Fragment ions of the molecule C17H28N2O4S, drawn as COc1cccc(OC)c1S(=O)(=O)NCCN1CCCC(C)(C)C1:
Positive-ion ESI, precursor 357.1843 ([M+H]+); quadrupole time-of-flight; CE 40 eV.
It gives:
97.1014; 7% = C7H13+
107.0493; 5% = C7H7O+
114.1278; 3% = C7H16N+
126.1281; 28% = C8H16N+
140.1439; 100% = C9H18N+
141.0009; 7% = C6H5O2S+
153.0549; 4%
171.0111; 6% = C7H7O3S+
201.0222; 13% = C8H9O4S+
219.1167; 8%
244.0647; 8% = C10H14NO4S+
357.1847; 7% = C17H29N2O4S+
Collision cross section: 180.5
